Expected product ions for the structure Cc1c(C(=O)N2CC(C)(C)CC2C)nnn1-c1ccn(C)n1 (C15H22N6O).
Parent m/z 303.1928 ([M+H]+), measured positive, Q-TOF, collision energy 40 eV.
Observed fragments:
81.045 43
93.045 82
95.061 125
107.061 95
108.056 74
109.077 885
112.112 134
121.039 54
121.064 44
122.072 999
123.056 51
134.071 97
136.087 448
148.088 44
150.128 173
162.067 114
164.082 468
178.123 53
CCS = 174.0
